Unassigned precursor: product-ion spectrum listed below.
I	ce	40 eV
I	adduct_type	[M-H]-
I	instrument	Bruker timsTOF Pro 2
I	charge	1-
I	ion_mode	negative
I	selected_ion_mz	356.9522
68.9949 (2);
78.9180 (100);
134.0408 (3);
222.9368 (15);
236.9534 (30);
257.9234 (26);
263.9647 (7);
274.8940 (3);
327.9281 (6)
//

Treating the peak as [M-H]- leaves a neutral of 356.9522 + 1.0073 = 357.9595 Da.
Elemental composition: C10H10BrF3N2O2S, -1.0 ppm, RDBE 5.
Formulas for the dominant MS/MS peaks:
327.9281 C9H6BrF3NO2S-, loss of CH3N
257.9234 C8H5BrNO2S-, loss of C2H4F3N
222.9368 C7H3BrF3-, loss of C3H6N2O2S
78.9180 Br-, loss of C10H9F3N2O2S; bromide
The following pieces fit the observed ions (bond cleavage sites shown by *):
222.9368 *c1ccc(Br)cc1C(F)(F)F
These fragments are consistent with N-(azetidin-3-yl)-4-bromo-2-(trifluoromethyl)benzene-1-sulfonamide, C10H10BrF3N2O2S (O=S(=O)(NC1CNC1)c1ccc(Br)cc1C(F)(F)F).
